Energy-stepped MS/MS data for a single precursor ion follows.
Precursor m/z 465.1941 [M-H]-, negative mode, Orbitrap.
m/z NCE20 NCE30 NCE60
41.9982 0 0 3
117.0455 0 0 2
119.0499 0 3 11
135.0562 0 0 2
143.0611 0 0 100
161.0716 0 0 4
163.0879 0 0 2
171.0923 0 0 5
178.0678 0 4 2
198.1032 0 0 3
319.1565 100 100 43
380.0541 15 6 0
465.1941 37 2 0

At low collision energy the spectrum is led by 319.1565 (C19H19N4O-); at high energy, 143.0611 (C9H7N2-) takes over.
{"fragments": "319.1565 C19H19N4O-; 143.0611 C9H7N2-; 119.0499 C8H7O-", "formula": "C28H26N4O3", "smiles": "O=C(Nc1cccc(C(=O)N2CCC(c3c[nH]c4ncccc34)CC2)c1)C1Cc2ccccc2O1"}
